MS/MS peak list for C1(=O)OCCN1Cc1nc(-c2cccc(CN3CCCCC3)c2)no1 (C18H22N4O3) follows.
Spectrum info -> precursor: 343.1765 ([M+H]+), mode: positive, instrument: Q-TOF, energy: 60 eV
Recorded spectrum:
m/z | Rel. Int. | ion
84.0815 | 3 | C5H10N+
89.0393 | 28 | C7H5+
116.0501 | 100 | C8H6N+
131.0610 | 4 | C8H7N2+
CCS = 182.0
